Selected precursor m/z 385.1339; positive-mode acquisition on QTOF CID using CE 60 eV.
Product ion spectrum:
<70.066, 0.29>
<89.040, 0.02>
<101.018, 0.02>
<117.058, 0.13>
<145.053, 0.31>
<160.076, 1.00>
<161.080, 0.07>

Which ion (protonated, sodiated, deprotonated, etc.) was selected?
[M+H]+
Which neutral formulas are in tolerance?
C19H17F5N2O (+1.4 ppm), C16H18F6N2O2 (-1.6 ppm), C19H20N4O3S (+2.6 ppm), C23H22ClFO2 (-6.8 ppm); 132 CHNOPSFCl formulas within 10 ppm
Determine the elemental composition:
C19H20N4O3S
Label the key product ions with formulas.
160.076 C10H10NO+, 117.058 C8H7N+, 70.066 C4H8N+
Q: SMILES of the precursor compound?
COc1ccc2[nH]cc(CC(=O)N3CCCC3C(=O)Nc3nccs3)c2c1
